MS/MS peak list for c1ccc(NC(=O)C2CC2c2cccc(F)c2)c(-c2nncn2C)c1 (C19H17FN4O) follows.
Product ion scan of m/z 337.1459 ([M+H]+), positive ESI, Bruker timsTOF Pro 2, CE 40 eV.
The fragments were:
175.099: 100%
163.056: 11% = C10H8FO+
148.088: 5%
145.046: 24% = C10H6F+
135.061: 18% = C9H8F+
134.071: 3%
133.045: 3% = C9H6F+
115.055: 6% = C9H7+
109.045: 2% = C7H6F+
